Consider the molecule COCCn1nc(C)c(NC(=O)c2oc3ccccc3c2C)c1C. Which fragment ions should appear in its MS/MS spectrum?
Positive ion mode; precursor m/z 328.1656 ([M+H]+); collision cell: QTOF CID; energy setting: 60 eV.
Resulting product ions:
77.040 18 C6H5+
80.050 2 C5H6N+
95.061 3 C5H7N2+
102.047 3 C8H6+
103.055 62 C8H7+
105.071 4 C8H9+
110.073 2 C5H8N3+
115.055 11 C9H7+
131.050 12 C9H7O+
159.045 100 C10H7O2+
184.077 5
Collision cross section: 186.3
